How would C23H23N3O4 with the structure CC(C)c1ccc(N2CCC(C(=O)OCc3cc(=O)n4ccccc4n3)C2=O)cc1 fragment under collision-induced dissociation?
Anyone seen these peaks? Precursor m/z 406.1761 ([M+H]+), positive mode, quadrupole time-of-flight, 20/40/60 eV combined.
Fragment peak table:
Tall, over 30%: 406.1775,177.0666,159.0560
Medium, 5 to 30%: 188.0714,131.0611,202.1234,160.0763,230.1184,132.0779
Short, up to 5%: 118.0657,132.0450,146.0972,105.0455,147.0560
